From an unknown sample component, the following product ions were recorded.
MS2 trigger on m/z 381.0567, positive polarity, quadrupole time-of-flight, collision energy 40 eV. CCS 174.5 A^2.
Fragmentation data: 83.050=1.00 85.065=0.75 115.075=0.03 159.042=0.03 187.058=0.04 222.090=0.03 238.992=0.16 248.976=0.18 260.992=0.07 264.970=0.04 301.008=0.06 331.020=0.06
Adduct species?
[M+H]+
Enter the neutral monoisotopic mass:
380.0484
Formula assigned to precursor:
C15H18BrN4O3+
Label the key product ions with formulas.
331.020 C14H12BrN4O+, 301.008 C13H10BrN4+, 264.970 C9H6BrN4O+, 248.976 C9H6BrN4+, 238.992 C8H8BrN4+, 85.065 C5H9O+, 83.050 C5H7O+
Interpret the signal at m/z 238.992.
C8H8BrN4+
Proposed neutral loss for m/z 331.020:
CH6O2
What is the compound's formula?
C15H17BrN4O3
Ring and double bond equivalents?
9
Please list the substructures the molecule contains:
amide, methoxy, benzene ring, aryl bromide
Structure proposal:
COC(C(=O)Nc1cc(Br)ccc1-n1cncn1)C1CCOC1
Proper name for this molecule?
N-[5-bromo-2-(1H-1,2,4-triazol-1-yl)phenyl]-2-methoxy-2-(oxolan-3-yl)acetamide
